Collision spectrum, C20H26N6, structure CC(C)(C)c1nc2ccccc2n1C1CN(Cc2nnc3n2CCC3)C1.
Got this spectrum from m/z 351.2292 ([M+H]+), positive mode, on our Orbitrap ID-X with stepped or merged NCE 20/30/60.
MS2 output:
**tall (> 30 %)** 122.0709, 177.1132, 351.2291
**medium (5–30 %)** 68.0491, 95.0600, 96.0678, 149.0944
**short (≤ 5 %)** 81.0444, 109.0756, 110.0709, 136.0866, 148.0866
